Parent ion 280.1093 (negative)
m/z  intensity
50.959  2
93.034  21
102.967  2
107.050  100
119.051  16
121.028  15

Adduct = [M-H]-
Formula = C16H15N3O2
Fragments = 119.051 C8H7O-; 107.050 C7H7O-; 93.034 C6H5O-
Name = 6-[2-(3-hydroxyphenyl)morpholin-4-yl]pyridine-2-carbonitrile
Smiles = N#Cc1cccc(N2CCOC(c3cccc(O)c3)C2)n1
Instrument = Bruker timsTOF Pro 2
Collision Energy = 60 eV
Ccs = 187.7
